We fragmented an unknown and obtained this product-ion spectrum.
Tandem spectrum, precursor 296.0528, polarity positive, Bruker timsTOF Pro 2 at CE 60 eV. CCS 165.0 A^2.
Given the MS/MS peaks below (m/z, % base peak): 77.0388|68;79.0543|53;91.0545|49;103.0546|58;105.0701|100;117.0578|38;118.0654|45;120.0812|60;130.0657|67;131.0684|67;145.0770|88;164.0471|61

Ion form [M+H]+; neutral M computed as 296.0528 - 1.0073 = 295.0455.
57 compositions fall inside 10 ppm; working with C12H13N3O2S2 (+2.1 ppm; RDBE 8).
Proposed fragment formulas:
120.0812 C8H10N+, loss of C4H4N2O2S2
118.0654 C8H8N+, loss of C4H6N2O2S2
105.0701 C8H9+, loss of C4H5N3O2S2
103.0546 C8H7+, loss of C4H7N3O2S2
91.0545 C7H7+, loss of C5H7N3O2S2
77.0388 C6H5+, loss of C6H9N3O2S2; phenyl
Pretty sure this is c1(C)cccc(C)c1Nc1nnc(SCC(=O)O)s1 - formula checks out as C12H13N3O2S2.
